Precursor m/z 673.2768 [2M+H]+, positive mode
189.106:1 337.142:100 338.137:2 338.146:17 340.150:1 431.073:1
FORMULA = C17H16N6O2
PRECURSOR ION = C34H33N12O4+
INSTRUMENT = Bruker timsTOF Pro 2
COLLISION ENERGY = 20 eV
CCS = 238.9
